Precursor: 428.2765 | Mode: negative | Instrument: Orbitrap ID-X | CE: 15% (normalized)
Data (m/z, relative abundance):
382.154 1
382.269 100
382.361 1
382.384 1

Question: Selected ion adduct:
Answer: [M+HCOO]-
Question: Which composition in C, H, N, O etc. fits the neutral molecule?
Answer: C20H37N3O4
Question: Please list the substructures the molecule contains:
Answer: amide, aldehyde
Question: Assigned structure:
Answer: CC(C)CC(NC(=O)C(CC(C)C)NC(C)=O)C(=O)NC(C=O)CCCC
Question: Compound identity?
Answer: Calpain inhibitor I
